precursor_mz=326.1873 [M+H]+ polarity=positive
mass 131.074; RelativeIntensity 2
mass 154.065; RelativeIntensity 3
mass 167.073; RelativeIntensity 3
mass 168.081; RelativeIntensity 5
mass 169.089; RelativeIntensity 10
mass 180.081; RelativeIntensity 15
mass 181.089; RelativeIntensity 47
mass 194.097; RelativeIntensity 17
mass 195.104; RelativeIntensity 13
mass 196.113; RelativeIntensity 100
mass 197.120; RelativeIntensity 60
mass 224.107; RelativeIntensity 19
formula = C19H23N3O2
precursor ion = C19H24N3O2+
fragments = 224.107 C15H14NO+; 197.120 C14H15N+; 196.113 C14H14N+; 195.104 C14H13N+; 194.097 C14H12N+; 181.089 C13H11N+; 180.081 C13H10N+; 169.089 C12H11N+
smiles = CCNC(=O)CNC(=O)c1c2c(nc3ccc(C)cc13)CCCC2
name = N-ethyl-2-[(7-methyl-1,2,3,4-tetrahydroacridin-9-yl)formamido]acetamide
instrument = Bruker timsTOF Pro 2
collision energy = 60 eV
ccs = 183.3
